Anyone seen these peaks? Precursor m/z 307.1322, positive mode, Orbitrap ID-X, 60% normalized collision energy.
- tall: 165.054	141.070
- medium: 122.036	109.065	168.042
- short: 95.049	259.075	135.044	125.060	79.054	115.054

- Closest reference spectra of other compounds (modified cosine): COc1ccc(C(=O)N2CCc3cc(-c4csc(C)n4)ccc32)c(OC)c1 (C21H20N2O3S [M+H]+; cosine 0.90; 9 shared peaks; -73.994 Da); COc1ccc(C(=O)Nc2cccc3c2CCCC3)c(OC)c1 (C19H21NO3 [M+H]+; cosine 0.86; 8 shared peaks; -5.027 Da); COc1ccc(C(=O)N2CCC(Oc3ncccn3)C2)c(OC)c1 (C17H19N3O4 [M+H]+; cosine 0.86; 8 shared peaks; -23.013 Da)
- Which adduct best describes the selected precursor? [M+H]+
- Formulas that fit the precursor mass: C14H19N4O2P (+1.2 ppm), C20H18O3 (-2.2 ppm), C11H20FN4O3P (-2.6 ppm), C14H23ClO5 (+5.0 ppm); 21 CHNOPSFCl formulas within 5 ppm
- Write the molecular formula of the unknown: C20H18O3
- Output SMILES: COc1ccc(C(=O)Cc2ccc3ccccc3c2)c(OC)c1
- Molecule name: 1-(2,4-dimethoxyphenyl)-2-(2-naphthyl)ethanone
